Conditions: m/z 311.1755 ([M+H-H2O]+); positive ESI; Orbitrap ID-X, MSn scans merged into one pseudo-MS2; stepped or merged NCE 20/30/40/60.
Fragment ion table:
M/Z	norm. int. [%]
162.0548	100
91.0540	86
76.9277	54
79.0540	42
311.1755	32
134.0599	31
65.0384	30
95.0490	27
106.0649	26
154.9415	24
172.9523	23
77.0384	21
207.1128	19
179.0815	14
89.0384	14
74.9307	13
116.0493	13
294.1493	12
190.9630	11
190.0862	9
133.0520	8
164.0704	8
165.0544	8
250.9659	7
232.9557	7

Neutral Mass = 328.1787
Precursor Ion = C19H23N2O2+
Fragments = 162.0548 C9H8NO2+; 134.0599 C8H8NO+; 106.0649 C7H8N+; 95.0490 C6H7O+; 91.0540 C7H7+; 79.0540 C6H7+; 77.0384 C6H5+; 65.0384 C5H5+
Diagnostic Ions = 91.0540 = benzyl/tropylium, 77.0384 = phenyl
Formula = C19H24N2O3
Rdbe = 9
Class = Benzenoids > Benzene and substituted derivatives > Benzoic acids and derivatives
Groups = amide; phenol; alcohol; secondary amine; benzene ring
Smiles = CC(CCc1ccccc1)NCC(O)c1ccc(O)c(C(N)=O)c1
Name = labetalol
